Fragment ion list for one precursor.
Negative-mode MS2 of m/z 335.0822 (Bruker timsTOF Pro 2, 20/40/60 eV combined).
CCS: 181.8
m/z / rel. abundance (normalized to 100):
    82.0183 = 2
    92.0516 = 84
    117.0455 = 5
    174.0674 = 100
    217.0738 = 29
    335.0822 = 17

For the [M-H]- case the neutral comes to 335.0822 + 1.0073 = 336.0895 Da.
Elemental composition C14H16N4O4S (+0.7 ppm, RDBE 9), picked from 93 formulas within 10 ppm.
Fragments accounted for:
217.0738 C10H9N4O2-, loss of C4H6O2S
174.0674 C9H8N3O-, loss of C5H7NO3S
117.0455 C7H5N2-, loss of C7H10N2O4S
92.0516 C6H6N-, loss of C8H9N3O4S
Substructure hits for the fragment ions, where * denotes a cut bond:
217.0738 *NC(=O)C1=NN(c2ccccc2)C(=O)CN1
174.0674 *C1=NN(c2ccccc2)C(=O)CN1
92.0516 *N(*)c1ccccc1
All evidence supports C14H16N4O4S with the connectivity O=C(NC1CCS(=O)(=O)C1)C1=NN(c2ccccc2)C(=O)CN1.
